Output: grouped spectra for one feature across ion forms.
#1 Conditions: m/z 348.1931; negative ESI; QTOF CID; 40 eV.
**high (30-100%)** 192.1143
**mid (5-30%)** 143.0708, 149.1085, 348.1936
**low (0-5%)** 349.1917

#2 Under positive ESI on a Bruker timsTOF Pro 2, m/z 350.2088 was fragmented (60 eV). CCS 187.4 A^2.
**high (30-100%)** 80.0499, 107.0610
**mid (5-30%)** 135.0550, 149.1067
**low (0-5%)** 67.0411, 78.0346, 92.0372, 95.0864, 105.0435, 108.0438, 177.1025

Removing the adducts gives 349.2004 from 348.1931 as [M-H]-, 349.2015 from 350.2088 as [M+H]+.
formula	C18H27N3O4
fragments	from the [M-H]- precursor, 192.1143 C10H14N3O-; 149.1085 C9H13N2-; 143.0708 C7H11O3-
smiles	CCCn1ncc(C(=O)NCC(C(=O)O)C2CCOCC2)c1C1CC1
